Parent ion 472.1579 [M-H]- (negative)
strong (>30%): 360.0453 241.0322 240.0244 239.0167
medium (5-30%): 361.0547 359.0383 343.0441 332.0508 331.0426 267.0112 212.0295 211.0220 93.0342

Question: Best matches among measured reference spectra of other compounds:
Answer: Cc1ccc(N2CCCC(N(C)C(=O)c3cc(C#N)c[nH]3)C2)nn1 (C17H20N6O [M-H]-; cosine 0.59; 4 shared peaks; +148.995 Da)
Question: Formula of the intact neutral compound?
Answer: C28H27NO4S
Question: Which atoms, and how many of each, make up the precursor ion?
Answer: C28H26NO4S-
Question: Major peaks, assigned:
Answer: 267.0112 C15H7O3S-; 241.0322 C14H9O2S-; 240.0244 C14H8O2S-; 239.0167 C14H7O2S-; 212.0295 C13H8OS-
Question: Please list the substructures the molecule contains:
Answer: ketone, phenol, tertiary amine, benzene ring, piperidine, thiophene
Question: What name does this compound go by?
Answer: raloxifene
Question: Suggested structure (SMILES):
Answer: O=C(c1ccc(OCCN2CCCCC2)cc1)c1c(-c2ccc(O)cc2)sc2cc(O)ccc12
Question: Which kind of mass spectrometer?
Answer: Orbitrap ID-X
Question: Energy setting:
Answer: NCE 60%
